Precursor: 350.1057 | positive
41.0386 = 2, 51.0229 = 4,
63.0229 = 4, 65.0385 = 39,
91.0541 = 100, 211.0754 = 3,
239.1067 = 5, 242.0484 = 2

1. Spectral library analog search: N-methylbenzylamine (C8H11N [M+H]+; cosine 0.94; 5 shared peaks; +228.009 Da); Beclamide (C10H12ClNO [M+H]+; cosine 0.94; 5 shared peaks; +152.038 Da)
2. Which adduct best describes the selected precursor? [M+H]+
3. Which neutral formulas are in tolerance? C17H19NO5S (+0.1 ppm), C12H17ClF5N3O (+1.1 ppm), C19H16N3O2P (+1.2 ppm), C10H25ClN3O4PS (-2.2 ppm), C10H17ClFN9S (-4.6 ppm); 43 CHNOPSFCl formulas within 5 ppm
4. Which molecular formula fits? C17H19NO5S
5. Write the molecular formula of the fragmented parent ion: C17H20NO5S+
6. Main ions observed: 91.0541 C7H7+
7. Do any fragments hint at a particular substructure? 91.0541 = benzyl/tropylium
8. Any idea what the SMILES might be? CCOc1ccc(S(=O)(=O)N(C)Cc2ccccc2)cc1C(=O)O
9. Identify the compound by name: 5-[benzyl(methyl)sulfamoyl]-2-ethoxybenzoic acid
10. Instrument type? Orbitrap ID-X, MSn scans merged into one pseudo-MS2
11. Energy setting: merged NCE 15/20/40/60
